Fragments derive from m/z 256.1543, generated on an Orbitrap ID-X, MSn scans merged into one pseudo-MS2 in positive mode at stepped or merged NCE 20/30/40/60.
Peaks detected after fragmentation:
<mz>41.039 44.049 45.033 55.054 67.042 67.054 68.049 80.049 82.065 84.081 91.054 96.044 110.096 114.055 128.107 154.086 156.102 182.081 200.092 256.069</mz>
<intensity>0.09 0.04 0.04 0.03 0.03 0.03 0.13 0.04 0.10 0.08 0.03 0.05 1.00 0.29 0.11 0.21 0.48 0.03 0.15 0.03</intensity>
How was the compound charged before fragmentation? [M+H]+
Molecular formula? C13H21NO4
Proposed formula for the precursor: C13H22NO4+
What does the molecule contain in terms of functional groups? carboxylic acid, carbamate, pyrrolidine
Resolved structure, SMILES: C=CCC1(C(=O)O)CCCN1C(=O)OC(C)(C)C
